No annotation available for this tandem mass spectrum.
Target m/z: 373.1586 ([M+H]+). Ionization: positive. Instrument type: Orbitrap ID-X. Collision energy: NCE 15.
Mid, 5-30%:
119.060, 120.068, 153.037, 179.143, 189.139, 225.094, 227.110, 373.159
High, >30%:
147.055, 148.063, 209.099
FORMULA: C20H24N2O3S
SMILES: O=S(=O)(c1c(C)cc(C(C)(C)C)cc1C)N1CC(=O)Nc2ccccc21
NAME: 4-(4-tert-butyl-2,6-dimethylphenyl)sulfonyl-1,3-dihydroquinoxalin-2-one
